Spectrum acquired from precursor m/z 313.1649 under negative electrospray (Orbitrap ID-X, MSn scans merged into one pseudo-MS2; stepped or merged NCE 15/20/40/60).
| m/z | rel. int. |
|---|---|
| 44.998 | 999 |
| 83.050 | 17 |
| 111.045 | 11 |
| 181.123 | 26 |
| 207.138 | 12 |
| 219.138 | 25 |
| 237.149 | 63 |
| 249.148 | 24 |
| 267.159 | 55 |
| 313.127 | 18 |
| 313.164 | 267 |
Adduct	[M+HCOO]-
Candidate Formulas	C10H25ClN4O2 (+0.3 ppm), C9H25N4O3P (+1.0 ppm), C13H26F2OS (-2.0 ppm), C15H24O4 (-2.8 ppm); 6 CHNOPSFCl formulas within 5 ppm
Formula	C15H24O4
Groups	alcohol
Smiles	CC1(C)CC2C(C1)C1(C)CC13C(O)OCC3(O)C2O
